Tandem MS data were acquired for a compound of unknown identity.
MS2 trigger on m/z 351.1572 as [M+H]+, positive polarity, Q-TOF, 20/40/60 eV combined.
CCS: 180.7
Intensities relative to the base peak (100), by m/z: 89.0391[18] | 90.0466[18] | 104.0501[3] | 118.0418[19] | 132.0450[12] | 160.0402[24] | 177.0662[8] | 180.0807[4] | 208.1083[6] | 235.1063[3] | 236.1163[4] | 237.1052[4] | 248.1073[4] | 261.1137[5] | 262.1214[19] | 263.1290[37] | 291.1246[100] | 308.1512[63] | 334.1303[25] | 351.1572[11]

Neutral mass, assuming [M+H]+: 351.1572 - 1.0073 = 350.1499 Da.
Candidates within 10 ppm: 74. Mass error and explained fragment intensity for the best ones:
C10H20ClFN10O +1.5 ppm, 79%
C18H18N6O2 +2.3 ppm, 98%
C10H22N8O4S +4.1 ppm, 94%
Going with C18H18N6O2 here - most fragments fit it, +2.3 ppm off, RDBE 13.
Main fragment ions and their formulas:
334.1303 C18H16N5O2+, loss of ammonia (H3N)
308.1512 C17H18N5O+, loss of isocyanic acid (CHNO)
291.1246 C17H15N4O+, loss of CH4N2O
263.1290 C16H15N4+, loss of C2H4N2O2
160.0402 C9H6NO2+, loss of C9H13N5
90.0466 C7H6+, loss of C11H13N6O2
89.0391 C7H5+, loss of C11H14N6O2
With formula C18H18N6O2, the structure that explains the spectrum is n1c(-c2cccc(NC(=O)c3ccc(CNC(N)=O)cc3)c2)n[nH]c1C.
